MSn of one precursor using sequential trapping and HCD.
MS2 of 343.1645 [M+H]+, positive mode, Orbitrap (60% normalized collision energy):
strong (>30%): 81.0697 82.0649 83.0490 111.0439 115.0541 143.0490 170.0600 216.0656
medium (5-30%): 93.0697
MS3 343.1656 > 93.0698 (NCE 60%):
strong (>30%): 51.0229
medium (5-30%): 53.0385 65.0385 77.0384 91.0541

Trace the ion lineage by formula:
C19H23N2O4+ -(C12H14N2O4)-> C7H9+
Formula:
C19H22N2O4
What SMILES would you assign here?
O=C(NC1(CCO)CCOCC1)c1noc2c1CCc1ccccc1-2
